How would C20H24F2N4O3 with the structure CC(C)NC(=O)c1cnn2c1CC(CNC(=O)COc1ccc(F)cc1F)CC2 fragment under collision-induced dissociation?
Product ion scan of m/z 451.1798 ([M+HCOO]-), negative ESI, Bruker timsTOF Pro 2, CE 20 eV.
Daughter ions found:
166.031 915 C8H5FNO2-
327.162 119 C18H20FN4O-
357.173 114 C19H22FN4O2-
357.186 23
367.158 839 C20H20FN4O2-
385.168 999 C20H22FN4O3-
405.173 69 C20H23F2N4O3-
